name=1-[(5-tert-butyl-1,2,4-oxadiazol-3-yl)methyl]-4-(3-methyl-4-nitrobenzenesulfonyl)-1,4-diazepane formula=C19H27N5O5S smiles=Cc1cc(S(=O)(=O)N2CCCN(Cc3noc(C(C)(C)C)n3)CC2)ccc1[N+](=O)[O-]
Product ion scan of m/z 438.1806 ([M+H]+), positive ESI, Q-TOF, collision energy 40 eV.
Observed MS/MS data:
(312.1026, 100)[C13H18N3O4S+] (269.0603, 22) (112.0999, 21)[C6H12N2+] (111.0920, 13)[C6H11N2+] (82.0654, 8)[C5H8N+] (257.0600, 8) (200.0020, 4) (97.0764, 3)[C5H9N2+].
CCS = 210.2
